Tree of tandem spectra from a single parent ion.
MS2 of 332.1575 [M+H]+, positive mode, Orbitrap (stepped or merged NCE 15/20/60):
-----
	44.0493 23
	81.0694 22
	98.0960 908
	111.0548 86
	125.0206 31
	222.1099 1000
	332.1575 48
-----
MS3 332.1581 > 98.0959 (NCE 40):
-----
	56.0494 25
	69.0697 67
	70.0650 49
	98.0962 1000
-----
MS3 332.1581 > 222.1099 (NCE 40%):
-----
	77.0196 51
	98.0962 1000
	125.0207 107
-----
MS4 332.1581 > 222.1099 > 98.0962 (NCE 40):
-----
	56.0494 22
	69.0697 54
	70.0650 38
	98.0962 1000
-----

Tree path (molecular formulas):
C15H21F3N3O2+ -(C9H9F3N2O2)-> C6H12N+
C15H21F3N3O2+ -(C5H6N2O)-> C10H15F3NO+ -(C4H3F3O)-> C6H12N+
1. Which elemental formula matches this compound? C15H20F3N3O2
2. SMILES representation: Cc1ccc(OCC2CCN(C(=O)CCC(F)(F)F)CC2)nn1
